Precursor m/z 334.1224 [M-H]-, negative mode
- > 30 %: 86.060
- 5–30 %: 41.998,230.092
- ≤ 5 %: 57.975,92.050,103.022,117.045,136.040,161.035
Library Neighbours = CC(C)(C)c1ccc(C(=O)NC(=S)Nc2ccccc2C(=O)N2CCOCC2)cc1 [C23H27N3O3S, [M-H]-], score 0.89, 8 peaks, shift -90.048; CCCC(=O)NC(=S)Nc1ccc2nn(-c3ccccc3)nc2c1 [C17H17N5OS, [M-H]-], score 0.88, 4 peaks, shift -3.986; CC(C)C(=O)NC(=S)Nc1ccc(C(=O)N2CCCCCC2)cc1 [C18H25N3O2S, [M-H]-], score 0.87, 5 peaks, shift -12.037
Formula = C16H21N3O3S
Rdbe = 8
Smiles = CC(C)C(=O)NC(=S)Nc1ccccc1C(=O)N1CCOCC1
Instrument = Orbitrap ID-X
Collision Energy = NCE 60%
